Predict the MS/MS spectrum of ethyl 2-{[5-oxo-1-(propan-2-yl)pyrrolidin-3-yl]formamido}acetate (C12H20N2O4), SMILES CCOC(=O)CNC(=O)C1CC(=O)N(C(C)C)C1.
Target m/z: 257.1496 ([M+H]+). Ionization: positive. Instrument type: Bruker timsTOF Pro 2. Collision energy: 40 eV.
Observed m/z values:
84.0446:100 [C4H6NO+];112.0401:64 [C5H6NO2+];72.0813:21 [C4H10N+];141.0663:9 [C6H9N2O2+];96.0450:8 [C5H6NO+];126.0911:4 [C7H12NO+];104.0711:3 [C4H10NO2+]
Ion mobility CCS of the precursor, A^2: 160.0
